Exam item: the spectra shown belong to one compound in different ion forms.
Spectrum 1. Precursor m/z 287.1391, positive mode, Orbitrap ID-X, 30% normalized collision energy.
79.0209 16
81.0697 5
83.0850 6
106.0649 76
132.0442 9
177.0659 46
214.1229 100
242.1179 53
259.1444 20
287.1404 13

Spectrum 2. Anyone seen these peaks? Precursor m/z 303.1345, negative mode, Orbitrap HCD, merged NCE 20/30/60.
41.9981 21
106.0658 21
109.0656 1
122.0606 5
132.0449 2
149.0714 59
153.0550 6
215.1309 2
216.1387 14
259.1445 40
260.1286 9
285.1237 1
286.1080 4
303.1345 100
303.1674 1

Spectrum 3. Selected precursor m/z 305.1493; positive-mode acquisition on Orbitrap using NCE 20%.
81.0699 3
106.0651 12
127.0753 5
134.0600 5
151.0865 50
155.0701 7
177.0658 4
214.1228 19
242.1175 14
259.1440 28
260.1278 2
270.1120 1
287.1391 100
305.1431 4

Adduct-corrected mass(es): 304.1424 from 287.1391 as [M+H-H2O]+, 304.1418 from 303.1345 as [M-H]-, 304.1420 from 305.1493 as [M+H]+.
- Give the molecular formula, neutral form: C16H20N2O4
- Identify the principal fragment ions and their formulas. from the [M+H-H2O]+ precursor, 259.1444 C15H19N2O2+; 242.1179 C15H16NO2+; 214.1229 C14H16NO+; 177.0659 C9H9N2O2+; 106.0649 C7H8N+
- Propose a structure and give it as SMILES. NC(=O)Cc1ccc(NC(=O)C2CCCC(C(=O)O)C2)cc1
